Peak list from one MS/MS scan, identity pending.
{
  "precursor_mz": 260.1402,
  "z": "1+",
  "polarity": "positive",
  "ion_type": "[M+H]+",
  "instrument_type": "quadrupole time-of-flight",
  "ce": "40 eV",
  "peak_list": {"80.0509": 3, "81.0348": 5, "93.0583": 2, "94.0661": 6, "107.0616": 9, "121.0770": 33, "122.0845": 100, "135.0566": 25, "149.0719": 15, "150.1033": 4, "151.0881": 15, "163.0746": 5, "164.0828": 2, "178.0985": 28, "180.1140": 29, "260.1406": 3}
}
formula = C14H17N3O2
smiles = CN(Cc1ccco1)C(=O)c1ccc(N(C)C)nc1
